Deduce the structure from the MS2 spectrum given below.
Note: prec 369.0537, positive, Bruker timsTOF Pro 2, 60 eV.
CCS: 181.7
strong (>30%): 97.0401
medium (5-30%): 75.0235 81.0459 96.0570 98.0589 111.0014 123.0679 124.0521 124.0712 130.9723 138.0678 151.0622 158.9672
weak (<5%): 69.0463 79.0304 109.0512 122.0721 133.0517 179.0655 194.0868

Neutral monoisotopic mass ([M+H]+): 369.0537 - 1.0073 = 368.0464 Da
Accurate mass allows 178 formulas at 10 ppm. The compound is C13H13ClN6O3S (+1.6 ppm, 10 rings plus double bonds).
The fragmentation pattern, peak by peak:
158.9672 C6H4ClOS+, loss of C7H10N6O2
130.9723 C5H4ClS+, loss of C8H10N6O3
109.0512 C4H5N4+, loss of C9H9ClN2O3S
97.0401 C4H5N2O+, loss of C9H9ClN4O2S
96.0570 C4H6N3+, loss of C9H8ClN3O3S
81.0459 C4H5N2+, loss of C9H9ClN4O3S
75.0235 C6H3+, loss of C7H11ClN6O3S
69.0463 C3H5N2+, loss of C10H9ClN4O3S
Substructure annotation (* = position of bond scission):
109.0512 *Cn1nnc(N*)c1C
97.0401 *Cc1noc(C)n1
96.0570 *Cn1nnc(*)c1C
75.0235 *c1ccc(*)cc1
Assigned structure Cc1nc(Cn2nnc(NS(=O)(=O)c3ccc(Cl)cc3)c2C)no1; molecular formula C13H13ClN6O3S.
